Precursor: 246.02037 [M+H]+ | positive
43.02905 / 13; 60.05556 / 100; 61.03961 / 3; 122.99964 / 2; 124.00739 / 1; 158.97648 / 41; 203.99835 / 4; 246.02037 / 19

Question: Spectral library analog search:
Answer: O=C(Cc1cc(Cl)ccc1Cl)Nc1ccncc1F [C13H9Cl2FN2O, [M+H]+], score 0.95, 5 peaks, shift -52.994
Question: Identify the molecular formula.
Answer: C9H9Cl2N3O
Question: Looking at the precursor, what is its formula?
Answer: C9H10Cl2N3O+
Question: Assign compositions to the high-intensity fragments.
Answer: 158.97648 C7H5Cl2+, 60.05556 CH6N3+, 43.02905 CH3N2+
Question: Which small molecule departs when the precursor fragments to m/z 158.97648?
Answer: C2H5N3O
Question: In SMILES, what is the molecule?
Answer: O=C(Cc1c(Cl)cccc1Cl)N=C(N)N
Question: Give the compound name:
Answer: guanfacine
Question: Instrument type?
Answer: Orbitrap ID-X
Question: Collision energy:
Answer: NCE 20/30/60 merged
